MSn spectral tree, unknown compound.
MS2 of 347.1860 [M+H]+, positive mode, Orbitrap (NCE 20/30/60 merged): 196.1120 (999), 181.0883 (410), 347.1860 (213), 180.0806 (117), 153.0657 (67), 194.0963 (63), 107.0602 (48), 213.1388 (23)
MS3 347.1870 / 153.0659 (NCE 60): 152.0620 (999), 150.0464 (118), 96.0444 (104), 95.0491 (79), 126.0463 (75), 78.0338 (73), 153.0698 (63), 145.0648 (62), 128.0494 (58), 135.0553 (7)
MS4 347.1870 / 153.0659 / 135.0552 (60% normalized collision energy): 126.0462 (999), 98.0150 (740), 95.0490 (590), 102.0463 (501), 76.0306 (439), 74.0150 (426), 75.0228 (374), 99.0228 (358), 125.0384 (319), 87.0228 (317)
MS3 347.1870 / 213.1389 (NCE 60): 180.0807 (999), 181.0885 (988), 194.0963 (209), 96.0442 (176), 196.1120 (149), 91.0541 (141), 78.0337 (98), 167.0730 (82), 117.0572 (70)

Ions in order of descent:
C21H23N4O+, minus C7H6N2O gives C14H17N2+
FORMULA: C21H22N4O
SMILES: Cc1ccc(CC(NC(=O)c2n[nH]c3c2CCC3)c2ccccn2)cc1
